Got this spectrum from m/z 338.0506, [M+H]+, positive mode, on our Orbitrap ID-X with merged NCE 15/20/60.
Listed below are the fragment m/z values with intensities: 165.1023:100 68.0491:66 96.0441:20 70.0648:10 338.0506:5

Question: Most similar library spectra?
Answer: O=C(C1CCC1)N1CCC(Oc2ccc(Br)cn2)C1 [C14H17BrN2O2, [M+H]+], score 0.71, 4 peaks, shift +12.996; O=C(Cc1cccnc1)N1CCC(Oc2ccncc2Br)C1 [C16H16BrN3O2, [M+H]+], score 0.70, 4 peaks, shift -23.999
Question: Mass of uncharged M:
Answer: 337.0426
Question: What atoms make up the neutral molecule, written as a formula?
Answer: C14H16BrN3O2
Question: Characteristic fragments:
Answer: 70.0648 = pyrrolinium (proline/pyrrolidine immonium)
Question: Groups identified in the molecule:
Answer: tertiary amine; pyridine; pyrrolidine; aryl bromide
Question: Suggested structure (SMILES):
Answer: Cc1nc(CN2CCC(Oc3ccncc3Br)C2)co1
